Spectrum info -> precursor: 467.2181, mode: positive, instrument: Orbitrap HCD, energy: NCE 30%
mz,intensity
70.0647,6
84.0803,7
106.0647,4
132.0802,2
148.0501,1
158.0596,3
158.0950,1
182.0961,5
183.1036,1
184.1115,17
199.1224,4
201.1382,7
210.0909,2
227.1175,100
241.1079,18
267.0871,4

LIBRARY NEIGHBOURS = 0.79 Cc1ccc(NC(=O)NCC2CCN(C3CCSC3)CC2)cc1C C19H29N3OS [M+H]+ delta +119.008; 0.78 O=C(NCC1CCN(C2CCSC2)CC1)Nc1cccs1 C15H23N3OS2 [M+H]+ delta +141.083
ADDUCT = [M+H]+
FORMULA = C27H26N6O2
PRECURSOR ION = C27H27N6O2+
DIAGNOSTIC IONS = 84.0803 = tetrahydropyridinium (piperidine type)
GROUPS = urea, benzene ring, pyridine, indole, piperidine
SMILES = C(c1cccc(NC(=O)N2CCCC(c3cc4ccccc4[nH]3)C2)c1)n1nc2ccccn2c1=O
